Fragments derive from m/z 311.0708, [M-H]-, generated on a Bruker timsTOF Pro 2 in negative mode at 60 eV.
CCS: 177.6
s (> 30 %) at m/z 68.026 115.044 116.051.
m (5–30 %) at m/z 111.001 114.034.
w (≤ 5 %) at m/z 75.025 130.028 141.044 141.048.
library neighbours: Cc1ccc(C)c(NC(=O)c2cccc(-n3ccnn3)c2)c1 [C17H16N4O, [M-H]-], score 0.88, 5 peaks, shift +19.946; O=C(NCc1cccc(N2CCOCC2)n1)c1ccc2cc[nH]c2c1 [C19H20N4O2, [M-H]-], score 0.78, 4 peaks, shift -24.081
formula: C16H13ClN4O
fragments: 116.051 C8H6N-; 115.044 C8H5N-; 68.026 C2H2N3-
smiles: O=C(NCc1ccc(Cl)cc1)c1cccc(-n2ccnn2)c1
